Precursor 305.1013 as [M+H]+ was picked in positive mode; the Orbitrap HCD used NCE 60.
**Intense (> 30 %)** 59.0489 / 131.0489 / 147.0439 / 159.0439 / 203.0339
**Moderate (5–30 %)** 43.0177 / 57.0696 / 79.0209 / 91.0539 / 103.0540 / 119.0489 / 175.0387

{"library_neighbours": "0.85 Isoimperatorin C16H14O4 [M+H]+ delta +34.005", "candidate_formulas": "C16H16O6 (-2.2 ppm), C13H8N10 (+2.2 ppm), C9H13FN6O5 (+2.9 ppm), C7H15F3N6O2S (+3.6 ppm), C9H21FN2O4S2 (+4.4 ppm); 25 CHNOPSFCl formulas within 5 ppm", "formula": "C16H16O6", "smiles": "OC(C)(C)C(O)COc1c2ccoc2cc2oc(=O)ccc12", "name": "Oxypeucedanin", "reported_from": "Prangos pabularia, Prangos latiloba, among others"}
